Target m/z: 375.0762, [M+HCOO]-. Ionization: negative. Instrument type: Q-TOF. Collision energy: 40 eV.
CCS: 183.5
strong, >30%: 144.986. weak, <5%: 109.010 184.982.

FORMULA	C14H16ClFN2O4
FRAGMENTS	144.986 C6H3ClFO-, 109.010 C6H2FO-
RDBE	7
SMILES	COC1CC(C(N)=O)N(C(=O)COc2ccc(F)c(Cl)c2)C1
